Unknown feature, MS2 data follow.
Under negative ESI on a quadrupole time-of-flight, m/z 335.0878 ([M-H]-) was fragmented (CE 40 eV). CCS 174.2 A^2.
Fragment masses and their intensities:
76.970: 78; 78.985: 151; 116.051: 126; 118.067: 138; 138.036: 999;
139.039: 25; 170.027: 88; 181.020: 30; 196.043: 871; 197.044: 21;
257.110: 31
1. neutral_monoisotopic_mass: 336.0944
2. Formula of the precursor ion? C16H16FN2O3S-
3. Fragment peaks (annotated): 257.110 C15H14FN2O-; 196.043 C9H10NO2S-; 170.027 C7H8NO2S-; 138.036 C7H5FNO-; 118.067 C8H8N-; 78.985 CH3O2S-; 76.970 CHO2S-
4. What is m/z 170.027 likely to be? C7H8NO2S-
5. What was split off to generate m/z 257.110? CH2O2S
6. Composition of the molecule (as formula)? C16H17FN2O3S
7. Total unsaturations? 9
8. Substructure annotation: amide; aniline nitrogen; sulfonamide; benzene ring; aryl fluoride
9. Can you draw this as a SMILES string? CC(NC(=O)c1ccc(F)cc1)c1ccccc1NS(C)(=O)=O
